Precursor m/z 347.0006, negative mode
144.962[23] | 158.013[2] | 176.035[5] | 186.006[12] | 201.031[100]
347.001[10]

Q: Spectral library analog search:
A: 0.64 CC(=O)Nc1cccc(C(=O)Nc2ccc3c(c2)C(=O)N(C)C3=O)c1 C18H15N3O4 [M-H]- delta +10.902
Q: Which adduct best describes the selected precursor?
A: [M-H]-
Q: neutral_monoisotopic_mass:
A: 348.0068
Q: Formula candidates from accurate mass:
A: C16H10Cl2N2O3 (+3.0 ppm), C10H12Cl2F2N2O5 (-3.6 ppm), C9H17O8PS2 (-6.8 ppm), C10H8ClF2N6O2P (-6.9 ppm); 142 CHNOPSFCl formulas within 10 ppm
Q: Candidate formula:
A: C16H10Cl2N2O3
Q: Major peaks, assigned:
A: 201.031 C10H5N2O3-, 186.006 C9H2N2O3-, 176.035 C9H6NO3-, 144.962 C6H3Cl2-
Q: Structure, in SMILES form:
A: CN1C(=O)c2ccc(NC(=O)c3cc(Cl)cc(Cl)c3)cc2C1=O
Q: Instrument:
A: Bruker timsTOF Pro 2
Q: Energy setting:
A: 40 eV
Q: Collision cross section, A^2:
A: 178.7
